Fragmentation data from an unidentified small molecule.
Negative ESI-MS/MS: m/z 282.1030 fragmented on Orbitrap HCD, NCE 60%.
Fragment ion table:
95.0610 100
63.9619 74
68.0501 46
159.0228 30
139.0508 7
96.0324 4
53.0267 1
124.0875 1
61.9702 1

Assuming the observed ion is [M-H]-, M is 282.1030 + 1.0073 = 283.1103 Da.
Candidates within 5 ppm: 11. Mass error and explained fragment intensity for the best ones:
C11H17N5O2S -0.1 ppm, 100%
C10H19ClFN3O3 +1.3 ppm, 69%
C9H19FN3O4P +2.0 ppm, 72%
C8H15F2N5O4 +3.8 ppm, 72%
C8H18FN5O3S -4.1 ppm, 100%
Coverage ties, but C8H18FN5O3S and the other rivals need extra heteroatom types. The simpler C11H17N5O2S is right (-0.1 ppm; RDBE 6).
How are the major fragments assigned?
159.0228 C5H7N2O2S-, loss of C6H9N3
95.0610 C5H7N2-, loss of C6H9N3O2S
63.9619 O2S-, loss of C11H16N5
These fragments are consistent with N-(3-ethyl-1-methyl-1H-pyrazol-4-yl)-1,4-dimethyl-1H-pyrazole-5-sulfonamide, C11H17N5O2S (CCc1nn(C)cc1NS(=O)(=O)c1c(C)cnn1C).
